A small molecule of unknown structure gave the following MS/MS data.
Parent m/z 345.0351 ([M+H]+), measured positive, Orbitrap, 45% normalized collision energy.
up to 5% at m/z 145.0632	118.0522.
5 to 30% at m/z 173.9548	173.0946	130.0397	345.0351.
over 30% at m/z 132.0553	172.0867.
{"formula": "C15H13BrN4O", "smiles": "N#Cc1cc(N2CCC(Oc3ccncc3Br)C2)ccn1"}
